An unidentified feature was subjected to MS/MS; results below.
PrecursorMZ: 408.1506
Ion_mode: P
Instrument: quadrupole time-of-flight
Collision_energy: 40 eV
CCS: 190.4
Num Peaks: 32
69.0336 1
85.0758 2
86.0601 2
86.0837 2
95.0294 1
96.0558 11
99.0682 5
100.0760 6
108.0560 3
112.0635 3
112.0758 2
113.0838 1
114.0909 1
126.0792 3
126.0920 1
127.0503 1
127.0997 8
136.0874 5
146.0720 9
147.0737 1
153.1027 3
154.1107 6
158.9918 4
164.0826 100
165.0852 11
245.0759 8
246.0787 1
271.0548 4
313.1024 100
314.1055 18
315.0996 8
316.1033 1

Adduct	[M+H]+
Formula	C18H22FN5O3S
Smiles	O=C(CCCNc1ncccn1)N1CCN(S(=O)(=O)c2cccc(F)c2)CC1
